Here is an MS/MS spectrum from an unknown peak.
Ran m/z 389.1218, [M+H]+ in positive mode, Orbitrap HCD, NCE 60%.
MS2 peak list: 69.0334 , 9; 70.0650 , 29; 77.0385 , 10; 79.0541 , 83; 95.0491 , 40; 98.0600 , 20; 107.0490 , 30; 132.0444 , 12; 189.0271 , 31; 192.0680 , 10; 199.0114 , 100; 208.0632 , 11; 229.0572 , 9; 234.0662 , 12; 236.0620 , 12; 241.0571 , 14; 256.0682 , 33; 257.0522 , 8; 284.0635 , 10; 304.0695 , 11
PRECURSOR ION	C19H16F3N4O2+
FORMULA	C19H15F3N4O2
RDBE	13
GROUPS	amide; lactam; nitrile; benzene ring; pyridine; trifluoromethyl
SMILES	N#Cc1cc(C(=O)Nc2cccc(CN3CCCC3=O)c2)cnc1C(F)(F)F
